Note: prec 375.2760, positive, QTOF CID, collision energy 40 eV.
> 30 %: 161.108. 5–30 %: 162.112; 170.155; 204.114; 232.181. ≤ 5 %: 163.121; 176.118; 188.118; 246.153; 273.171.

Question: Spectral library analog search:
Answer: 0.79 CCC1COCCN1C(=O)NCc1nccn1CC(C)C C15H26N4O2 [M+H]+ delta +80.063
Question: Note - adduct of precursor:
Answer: [M+H]+
Question: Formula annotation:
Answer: C21H34N4O2
Question: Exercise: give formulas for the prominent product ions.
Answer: 232.181 C14H22N3+, 170.155 C10H20NO+, 161.108 C10H13N2+
Question: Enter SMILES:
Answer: CC1CN(C(C(=O)NCc2ccc(N3CCCC3)nc2)C(C)C)CC(C)O1
Question: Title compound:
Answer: 2-(2,6-dimethylmorpholin-4-yl)-3-methyl-N-{[6-(pyrrolidin-1-yl)pyridin-3-yl]methyl}butanamide
